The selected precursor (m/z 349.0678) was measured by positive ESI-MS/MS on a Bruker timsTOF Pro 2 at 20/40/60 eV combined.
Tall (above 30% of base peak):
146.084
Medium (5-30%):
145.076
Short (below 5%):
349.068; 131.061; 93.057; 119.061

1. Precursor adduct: [M+H]+
2. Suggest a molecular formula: C16H16N2O3S2
3. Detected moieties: sulfone; benzene ring; pyridine; imidazole
4. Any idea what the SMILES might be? Cc1cccn2cc(CS(=O)c3ccccc3S(C)(=O)=O)nc12
